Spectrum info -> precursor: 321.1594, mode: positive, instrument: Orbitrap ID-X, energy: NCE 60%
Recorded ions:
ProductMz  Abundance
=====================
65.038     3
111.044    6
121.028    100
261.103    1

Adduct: [M+H]+
Candidate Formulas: C12H21F5N2O2 (-0.6 ppm), C20H20N2O2 (-1.1 ppm), C15H21ClN6 (+1.6 ppm), C17H21FN2O3 (-4.7 ppm); 17 CHNOPSFCl formulas within 5 ppm
Formula: C20H20N2O2
Precursor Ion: C20H21N2O2+
Fragments: 121.028 C7H5O2+
Class: Organoheterocyclic compounds > Quinolines and derivatives
Smiles: Cc1ccc2cccc(NC(=O)c3ccc(OC(C)C)cc3)c2n1
